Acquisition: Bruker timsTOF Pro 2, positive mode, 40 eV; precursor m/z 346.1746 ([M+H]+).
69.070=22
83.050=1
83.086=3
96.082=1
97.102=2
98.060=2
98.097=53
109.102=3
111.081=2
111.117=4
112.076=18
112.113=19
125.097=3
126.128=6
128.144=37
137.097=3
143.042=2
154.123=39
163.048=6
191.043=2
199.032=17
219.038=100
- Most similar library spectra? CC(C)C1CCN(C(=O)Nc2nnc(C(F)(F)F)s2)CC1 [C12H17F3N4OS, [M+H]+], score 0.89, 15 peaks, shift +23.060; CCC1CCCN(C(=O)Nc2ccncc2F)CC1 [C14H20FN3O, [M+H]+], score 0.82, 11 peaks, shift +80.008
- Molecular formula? C16H22F3N3O2
- SMILES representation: O=c1c(NC(=O)N2CCC(C)C(C)(C)C2)cccn1CC(F)(F)F
